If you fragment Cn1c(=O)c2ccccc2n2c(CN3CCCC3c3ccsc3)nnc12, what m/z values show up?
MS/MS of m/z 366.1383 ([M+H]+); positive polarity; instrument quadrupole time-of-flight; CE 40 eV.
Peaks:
major (>30%): 166.069 [C9H12NS+]; 137.042 [C8H9S+]; 97.011 [C5H5S+]. moderate (5-30%): 149.042 [C9H9S+]; 168.065. minor (<5%): 201.077 [C10H9N4O+]; 68.050 [C4H6N+]; 135.027 [C8H7S+]; 213.077 [C11H9N4O+].
